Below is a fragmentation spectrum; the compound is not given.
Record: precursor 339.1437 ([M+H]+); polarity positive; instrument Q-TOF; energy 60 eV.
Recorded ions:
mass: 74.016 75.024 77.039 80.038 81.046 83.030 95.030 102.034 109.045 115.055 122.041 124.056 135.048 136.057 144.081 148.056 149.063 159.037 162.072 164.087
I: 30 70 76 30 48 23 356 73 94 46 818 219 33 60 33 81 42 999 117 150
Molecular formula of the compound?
C16H17F3N4O
Which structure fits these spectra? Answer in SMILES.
Cn1nc(C(=O)NC2CCN(c3ccccc3F)C2)cc1C(F)F
